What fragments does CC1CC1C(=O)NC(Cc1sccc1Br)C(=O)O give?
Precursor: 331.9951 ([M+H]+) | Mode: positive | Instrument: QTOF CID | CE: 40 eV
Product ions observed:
83.049 ... 999 <C5H7O+>; 97.010 ... 35 <C5H5S+>; 125.030 ... 377 <C6H7NS+>; 203.949 ... 197 <C6H7BrNS+>; 216.928 ... 43; 243.938 ... 116; 268.955 ... 48
